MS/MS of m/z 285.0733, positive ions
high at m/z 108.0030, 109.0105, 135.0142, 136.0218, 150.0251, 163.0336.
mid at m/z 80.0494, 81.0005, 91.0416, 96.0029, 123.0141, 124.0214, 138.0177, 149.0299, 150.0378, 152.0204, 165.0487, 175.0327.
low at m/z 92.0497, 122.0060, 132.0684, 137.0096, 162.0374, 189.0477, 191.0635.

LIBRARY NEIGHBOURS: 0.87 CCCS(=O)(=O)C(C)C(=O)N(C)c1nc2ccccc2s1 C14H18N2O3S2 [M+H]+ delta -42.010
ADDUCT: [M+H]+
NEUTRAL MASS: 284.0653
CANDIDATE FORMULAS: C10H17ClO7 (-0.9 ppm), C12H16N2O2S2 (+2.5 ppm), C11H12F4O4 (-4.0 ppm), C12H10F6O (+8.6 ppm), C8H14ClFN4O4 (-9.6 ppm); 46 CHNOPSFCl formulas within 10 ppm
FORMULA: C12H16N2O2S2
FRAGMENTS: 175.0327 C9H7N2S+, 165.0487 C8H9N2S+, 163.0336 C8H7N2S+, 162.0374 C9H8NS+, 150.0251 C7H6N2S+, 136.0218 C7H6NS+, 135.0142 C7H5NS+, 81.0005 CH5O2S+
SMILES: S(C)(=O)(=O)CC(C)N(C)c1nc2ccccc2s1
INSTRUMENT: Bruker timsTOF Pro 2
COLLISION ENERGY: 60 eV
CCS: 156.9
